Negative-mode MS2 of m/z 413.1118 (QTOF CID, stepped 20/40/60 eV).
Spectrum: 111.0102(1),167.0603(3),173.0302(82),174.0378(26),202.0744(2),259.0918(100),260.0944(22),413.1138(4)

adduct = [M-H]-
neutral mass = 414.1184
candidate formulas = C20H22N4O2S2 (+1.6 ppm), C18H19N6O4P (-3.5 ppm), C13H23FN4O8S (-7.2 ppm), C15H27ClN2O7S (-8.9 ppm); 225 CHNOPSFCl formulas within 10 ppm
formula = C20H22N4O2S2
precursor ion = C20H21N4O2S2-
fragments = 259.0918 C14H15N2OS-; 173.0302 C10H7NS-
rdbe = 12
name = N-[(5-methyl-1,3-thiazol-2-yl)methyl]-2-[2-(morpholin-4-yl)-4-phenyl-1,3-thiazol-5-yl]acetamide
smiles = C(NC(=O)Cc1sc(N2CCOCC2)nc1-c1ccccc1)c1ncc(C)s1
